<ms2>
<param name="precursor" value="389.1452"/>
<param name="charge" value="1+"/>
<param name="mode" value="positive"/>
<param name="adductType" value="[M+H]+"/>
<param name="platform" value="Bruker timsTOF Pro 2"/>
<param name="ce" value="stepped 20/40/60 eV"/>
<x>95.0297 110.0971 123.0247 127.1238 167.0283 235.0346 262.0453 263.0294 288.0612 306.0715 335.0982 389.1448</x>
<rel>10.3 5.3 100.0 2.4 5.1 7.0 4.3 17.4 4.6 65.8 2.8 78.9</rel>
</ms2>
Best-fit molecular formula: C19H21FN4O2S
Best-matching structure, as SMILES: O=C(Cc1csc(NC(=O)c2ccccc2F)n1)NCCN1CC=CCC1
